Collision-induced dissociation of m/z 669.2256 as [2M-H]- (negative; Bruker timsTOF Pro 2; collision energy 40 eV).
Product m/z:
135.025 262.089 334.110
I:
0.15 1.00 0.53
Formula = C17H18FNO5
Smiles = O=C(O)CCN(C(=O)c1cc2cc(F)ccc2o1)C1CCOCC1
